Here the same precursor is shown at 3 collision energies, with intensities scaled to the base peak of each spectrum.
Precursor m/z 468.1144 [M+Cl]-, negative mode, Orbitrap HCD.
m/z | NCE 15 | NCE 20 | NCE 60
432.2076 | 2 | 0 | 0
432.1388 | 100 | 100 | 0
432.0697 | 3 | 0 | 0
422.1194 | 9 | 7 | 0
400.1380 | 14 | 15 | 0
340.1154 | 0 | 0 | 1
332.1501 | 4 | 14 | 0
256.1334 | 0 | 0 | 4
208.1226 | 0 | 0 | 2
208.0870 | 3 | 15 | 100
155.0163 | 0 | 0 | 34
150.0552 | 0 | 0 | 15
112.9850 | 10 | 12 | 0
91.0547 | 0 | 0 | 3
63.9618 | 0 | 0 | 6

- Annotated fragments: 432.1388 C24H22N3O3S-
- Write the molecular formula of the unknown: C24H23N3O3S
- Structure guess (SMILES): Cc1ccc(S(=O)(=O)CCCC(=O)Nc2ccccc2-c2nc3ccccc3[nH]2)cc1
